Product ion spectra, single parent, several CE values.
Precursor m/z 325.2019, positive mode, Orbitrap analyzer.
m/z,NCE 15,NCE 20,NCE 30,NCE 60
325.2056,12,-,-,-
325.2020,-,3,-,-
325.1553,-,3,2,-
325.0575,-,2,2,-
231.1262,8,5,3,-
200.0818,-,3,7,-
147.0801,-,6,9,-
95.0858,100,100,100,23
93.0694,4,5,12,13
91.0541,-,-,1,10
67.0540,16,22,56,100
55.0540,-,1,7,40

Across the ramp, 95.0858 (C7H11+) is the base peak at the low end and 67.0540 (C5H7+) at the high end.
{"adduct": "[M+H]+", "fragments": "95.0858 C7H11+; 93.0694 C7H9+; 67.0540 C5H7+; 55.0540 C4H7+", "formula": "C19H24N4O", "smiles": "Cc1cn(-c2ccccc2)nc1NC(=O)N(C)C(C1CC1)C1CC1"}
